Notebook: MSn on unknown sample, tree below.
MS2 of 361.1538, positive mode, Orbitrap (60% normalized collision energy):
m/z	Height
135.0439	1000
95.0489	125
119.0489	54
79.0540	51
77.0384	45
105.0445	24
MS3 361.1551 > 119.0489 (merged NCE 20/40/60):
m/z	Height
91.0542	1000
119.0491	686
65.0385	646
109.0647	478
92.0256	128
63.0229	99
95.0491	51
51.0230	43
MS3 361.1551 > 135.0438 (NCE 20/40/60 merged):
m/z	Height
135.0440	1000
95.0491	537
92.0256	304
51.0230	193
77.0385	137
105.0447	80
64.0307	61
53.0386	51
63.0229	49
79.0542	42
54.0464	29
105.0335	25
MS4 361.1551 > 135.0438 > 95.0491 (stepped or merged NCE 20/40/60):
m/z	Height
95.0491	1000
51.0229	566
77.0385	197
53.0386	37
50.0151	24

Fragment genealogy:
C22H21N2O3+ -(C14H14N2O2)-> C8H7O+
C22H21N2O3+ -(C14H14N2O)-> C8H7O2+ -(C2O)-> C6H7O+
adduct	[M+H]+
formula	C22H20N2O3
smiles	COc1ccccc1C(=O)Nc1cccc(NC(=O)c2cccc(C)c2)c1
